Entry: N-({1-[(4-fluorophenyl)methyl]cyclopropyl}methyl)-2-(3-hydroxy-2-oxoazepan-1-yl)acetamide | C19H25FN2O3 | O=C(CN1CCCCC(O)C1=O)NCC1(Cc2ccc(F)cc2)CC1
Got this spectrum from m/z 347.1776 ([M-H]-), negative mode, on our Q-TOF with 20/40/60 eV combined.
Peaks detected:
[[155.0839,4] [235.1234,2] [301.1725,11](C18H22FN2O-) [317.1657,19](C18H22FN2O2-) [319.1834,76](C18H24FN2O2-) [347.1778,100](C19H24FN2O3-)]
